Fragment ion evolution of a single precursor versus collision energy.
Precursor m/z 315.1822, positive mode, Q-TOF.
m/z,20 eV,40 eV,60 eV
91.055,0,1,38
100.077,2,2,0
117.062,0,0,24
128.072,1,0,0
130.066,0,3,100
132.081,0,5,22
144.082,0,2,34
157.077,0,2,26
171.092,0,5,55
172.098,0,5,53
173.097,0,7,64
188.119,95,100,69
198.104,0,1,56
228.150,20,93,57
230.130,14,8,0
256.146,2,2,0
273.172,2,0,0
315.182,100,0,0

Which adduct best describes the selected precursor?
[M+H]+
What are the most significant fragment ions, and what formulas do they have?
228.150 C14H18N3+; 198.104 C12H12N3+; 188.119 C11H14N3+; 171.092 C11H11N2+; 157.077 C10H9N2+; 91.055 C7H7+
Proposed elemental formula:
C17H22N4O2
What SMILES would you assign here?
CC(=O)NC(C)(C)C(=O)Nc1cc(-c2ccccc2C)nn1C
What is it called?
2-acetamido-2-methyl-N-[1-methyl-3-(2-methylphenyl)-1H-pyrazol-5-yl]propanamide
